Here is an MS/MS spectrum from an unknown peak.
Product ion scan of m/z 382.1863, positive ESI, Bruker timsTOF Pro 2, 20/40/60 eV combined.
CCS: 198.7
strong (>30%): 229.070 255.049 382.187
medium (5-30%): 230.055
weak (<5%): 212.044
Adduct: [M+Na]+
Neutral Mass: 359.1957
Precursor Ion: C18H25N5NaO3+
Fragments: 255.049 C10H8N4NaO3+, 230.055 C11H8N3O3+, 229.070 C9H10N4NaO2+
Formula: C18H25N5O3
Rdbe: 9
Groups: amide, imide, nitrile, urea
Smiles: c1(C)c(C)nn(CC(=O)NC(=O)NC2CCCC(C)C2C)c(=O)c1C#N
